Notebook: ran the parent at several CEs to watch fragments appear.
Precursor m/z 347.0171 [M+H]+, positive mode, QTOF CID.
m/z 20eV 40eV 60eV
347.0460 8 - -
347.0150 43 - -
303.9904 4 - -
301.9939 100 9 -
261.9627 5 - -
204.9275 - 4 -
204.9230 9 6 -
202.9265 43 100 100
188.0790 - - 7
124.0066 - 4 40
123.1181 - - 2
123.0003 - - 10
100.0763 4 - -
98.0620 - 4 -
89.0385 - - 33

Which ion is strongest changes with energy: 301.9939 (C12H14BrClNO+) at the low end, 202.9265 (C7H5BrCl+) at the high end.
fragments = 301.9939 C12H14BrClNO+; 202.9265 C7H5BrCl+; 124.0066 C7H5Cl+; 123.0003 C7H4Cl+; 89.0385 C7H5+
formula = C13H16BrClN2O2
smiles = CC1OCCN(Cc2ccc(Cl)cc2Br)C1C(N)=O
name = (2R,3S)-4-[(2-bromo-4-chlorophenyl)methyl]-2-methylmorpholine-3-carboxamide
